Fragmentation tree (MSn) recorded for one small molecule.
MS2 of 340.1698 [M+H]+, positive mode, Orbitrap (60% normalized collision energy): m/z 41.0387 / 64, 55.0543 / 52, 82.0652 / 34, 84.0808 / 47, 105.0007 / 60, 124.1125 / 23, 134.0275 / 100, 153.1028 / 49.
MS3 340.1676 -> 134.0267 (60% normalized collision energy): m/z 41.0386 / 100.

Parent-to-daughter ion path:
C16H26N3O3S+ -(C12H18N2O)-> C4H8NO2S+
Molecular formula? C16H25N3O3S
Please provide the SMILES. CC(C)(C)c1ccc(OCC2CCN(S(=O)(=O)C3CC3)C2)nn1
